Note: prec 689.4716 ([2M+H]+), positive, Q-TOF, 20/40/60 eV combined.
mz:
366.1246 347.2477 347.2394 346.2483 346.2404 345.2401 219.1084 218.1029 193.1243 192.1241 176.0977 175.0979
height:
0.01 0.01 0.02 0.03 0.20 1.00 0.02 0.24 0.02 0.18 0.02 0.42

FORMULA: C18H28N6O
FRAGMENTS: 345.2401 C18H29N6O+, 218.1029 C10H12N5O+, 192.1241 C9H14N5+, 175.0979 C9H11N4+
SMILES: Cn1ccnc1C(NC(=O)NC1(C)C(C)(C)C1(C)C)c1nccn1C
